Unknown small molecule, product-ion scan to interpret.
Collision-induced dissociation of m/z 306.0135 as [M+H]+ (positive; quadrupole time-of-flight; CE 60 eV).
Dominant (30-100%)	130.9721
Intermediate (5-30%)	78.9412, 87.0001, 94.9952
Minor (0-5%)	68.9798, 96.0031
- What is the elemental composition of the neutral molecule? C10H12ClN3O2S2
- Structure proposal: Clc1ccc(Cn2cc(S(=O)(=O)N(C)C)cn2)s1
